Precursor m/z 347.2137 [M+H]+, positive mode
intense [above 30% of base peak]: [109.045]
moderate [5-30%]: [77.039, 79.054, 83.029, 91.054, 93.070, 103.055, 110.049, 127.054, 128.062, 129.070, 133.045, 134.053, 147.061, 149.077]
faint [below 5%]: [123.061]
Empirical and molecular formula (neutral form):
C20H27FN2O2
What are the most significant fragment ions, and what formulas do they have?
149.077 C10H10F+, 134.053 C9H7F+, 129.070 C10H9+, 109.045 C7H6F+, 93.070 C7H9+, 91.054 C7H7+, 79.054 C6H7+, 77.039 C6H5+
Is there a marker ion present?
109.045 = fluorobenzyl, 91.054 = benzyl/tropylium, 77.039 = phenyl
Q: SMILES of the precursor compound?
N(C(=O)NC1CC(c2cccc(F)c2)C1)C1CC2(COC(C)(C)C2)C1
Compound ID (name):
3-{7,7-dimethyl-6-oxaspiro[3.4]octan-2-yl}-1-[(1r,3r)-3-(3-fluorophenyl)cyclobutyl]urea
Instrument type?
Bruker timsTOF Pro 2
Energy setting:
60 eV
CCS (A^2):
198.8
